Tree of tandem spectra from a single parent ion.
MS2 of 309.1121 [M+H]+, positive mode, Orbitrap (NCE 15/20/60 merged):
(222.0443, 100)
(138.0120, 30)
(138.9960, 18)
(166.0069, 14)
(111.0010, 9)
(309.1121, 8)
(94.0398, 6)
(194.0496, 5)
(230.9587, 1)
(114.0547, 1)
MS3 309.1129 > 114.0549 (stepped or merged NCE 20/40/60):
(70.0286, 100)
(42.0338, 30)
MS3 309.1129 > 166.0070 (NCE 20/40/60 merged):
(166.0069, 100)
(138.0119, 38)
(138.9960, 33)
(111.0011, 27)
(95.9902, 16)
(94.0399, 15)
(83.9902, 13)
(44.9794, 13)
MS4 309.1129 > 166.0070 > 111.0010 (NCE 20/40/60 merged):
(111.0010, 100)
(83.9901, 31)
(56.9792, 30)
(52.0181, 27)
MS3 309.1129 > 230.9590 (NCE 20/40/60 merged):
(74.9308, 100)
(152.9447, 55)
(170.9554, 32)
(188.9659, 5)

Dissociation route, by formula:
C12H17N6O2S+ -(C7H9N5S)-> C5H8NO2+
Which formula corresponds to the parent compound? C12H16N6O2S. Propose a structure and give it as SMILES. CCn1nnc2c(SCC(=O)N3CCOCC3)ncnc21.
